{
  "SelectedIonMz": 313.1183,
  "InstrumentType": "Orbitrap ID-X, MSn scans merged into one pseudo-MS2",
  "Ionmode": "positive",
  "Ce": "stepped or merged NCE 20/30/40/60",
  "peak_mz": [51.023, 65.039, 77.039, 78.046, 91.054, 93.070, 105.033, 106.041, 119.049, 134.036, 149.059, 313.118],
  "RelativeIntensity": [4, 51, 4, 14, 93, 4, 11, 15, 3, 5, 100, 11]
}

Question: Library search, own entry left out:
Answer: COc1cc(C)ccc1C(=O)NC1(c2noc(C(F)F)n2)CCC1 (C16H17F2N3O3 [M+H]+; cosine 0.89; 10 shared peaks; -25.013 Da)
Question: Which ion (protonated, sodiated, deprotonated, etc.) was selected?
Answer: [M+H]+
Question: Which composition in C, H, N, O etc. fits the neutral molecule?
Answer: C17H16N2O4
Question: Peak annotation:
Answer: 149.059 C9H9O2+, 91.054 C7H7+, 65.039 C5H5+
Question: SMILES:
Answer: COc1c(C)cccc1C(=O)Nc1ccc2c(c1)NC(=O)CO2
